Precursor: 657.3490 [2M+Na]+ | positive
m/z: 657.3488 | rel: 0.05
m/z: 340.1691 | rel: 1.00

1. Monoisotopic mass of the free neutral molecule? 317.1791
2. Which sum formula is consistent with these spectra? C19H24FNO2
3. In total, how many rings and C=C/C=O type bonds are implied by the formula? 8
4. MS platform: Bruker timsTOF Pro 2
5. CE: 20 eV
6. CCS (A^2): 255.4
